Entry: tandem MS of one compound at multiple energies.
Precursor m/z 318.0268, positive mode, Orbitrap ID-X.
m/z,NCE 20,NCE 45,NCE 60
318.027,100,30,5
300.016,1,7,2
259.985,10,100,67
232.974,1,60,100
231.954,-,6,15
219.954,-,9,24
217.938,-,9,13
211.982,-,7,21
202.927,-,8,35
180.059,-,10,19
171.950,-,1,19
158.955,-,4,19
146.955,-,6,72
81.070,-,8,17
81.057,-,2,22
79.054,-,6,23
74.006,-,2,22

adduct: [M+H]+
fragments: 259.985 C8H11BrN3S+; 231.954 C6H7BrN3S+; 219.954 C5H7BrN3S+; 217.938 C5H5BrN3S+; 211.982 C7H7BrN3+; 202.927 C5H4BrN2S+; 180.059 C8H10N3S+; 171.950 C4H3BrN3+
formula: C11H16BrN3OS
smiles: CSc1ncc(Br)c(N2CC(C)OC(C)C2)n1
